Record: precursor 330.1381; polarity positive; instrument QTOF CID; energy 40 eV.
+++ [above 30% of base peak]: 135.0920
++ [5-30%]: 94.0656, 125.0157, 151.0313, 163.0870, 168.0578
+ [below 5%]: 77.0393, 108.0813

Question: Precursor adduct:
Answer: [M+H]+
Question: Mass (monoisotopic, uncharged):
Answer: 329.1295
Question: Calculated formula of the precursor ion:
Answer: C18H21ClN3O+
Question: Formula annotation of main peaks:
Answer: 168.0578 C9H11ClN+; 163.0870 C9H11N2O+; 151.0313 C9H8Cl+; 135.0920 C8H11N2+; 125.0157 C7H6Cl+; 94.0656 C6H8N+
Question: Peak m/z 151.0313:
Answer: C9H8Cl+
Question: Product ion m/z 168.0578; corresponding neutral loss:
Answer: C9H10N2O
Question: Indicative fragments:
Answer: 125.0157 = chlorobenzyl, 77.0393 = phenyl
Question: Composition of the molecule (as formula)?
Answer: C18H20ClN3O
Question: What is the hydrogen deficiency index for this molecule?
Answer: 10
Question: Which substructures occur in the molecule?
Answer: amide; benzene ring; pyrazole; aryl chloride
Question: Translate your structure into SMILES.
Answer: C1C(c2cccc(Cl)c2)CN1C(=O)C1CCc2[nH]nc(C)c2C1
Question: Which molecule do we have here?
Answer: 5-[3-(3-chlorophenyl)azetidine-1-carbonyl]-3-methyl-4,5,6,7-tetrahydro-1H-indazole
